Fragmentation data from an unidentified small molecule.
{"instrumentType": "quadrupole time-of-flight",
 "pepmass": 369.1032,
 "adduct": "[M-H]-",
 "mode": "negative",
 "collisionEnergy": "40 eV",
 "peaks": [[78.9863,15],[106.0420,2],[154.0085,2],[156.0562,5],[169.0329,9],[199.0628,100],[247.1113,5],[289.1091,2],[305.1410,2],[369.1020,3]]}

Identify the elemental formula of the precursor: C18H17N4O3S-
What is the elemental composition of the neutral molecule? C18H18N4O3S
Elucidated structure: Cc1nc(-c2cccc(NC(=O)c3cc(S(C)(=O)=O)ccc3C)c2)n[nH]1
